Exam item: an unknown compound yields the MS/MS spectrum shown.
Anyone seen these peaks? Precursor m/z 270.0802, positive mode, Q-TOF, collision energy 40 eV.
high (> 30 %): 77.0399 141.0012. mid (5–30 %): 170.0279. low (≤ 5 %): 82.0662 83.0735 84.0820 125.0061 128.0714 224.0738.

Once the [M+H]+ adduct is accounted for, M = 270.0802 - 1.0073 = 269.0729 Da.
Accurate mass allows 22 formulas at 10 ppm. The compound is C12H15NO4S (+2.8 ppm, 6 rings plus double bonds).
Sub-formulas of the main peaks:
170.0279 C7H8NO2S+, loss of C5H8O2
141.0012 C6H5O2S+, loss of C6H11NO2
82.0662 C5H8N+, loss of C7H8O4S
77.0399 C6H5+, loss of C6H11NO4S; phenyl
Substructure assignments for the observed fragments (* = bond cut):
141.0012 *S(=O)(=O)c1ccccc1
82.0662 *C1CCCN(*)C1
77.0399 *c1ccccc1
Identified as O=C(O)C1CCCN(S(=O)(=O)c2ccccc2)C1 (molecular formula C12H15NO4S).
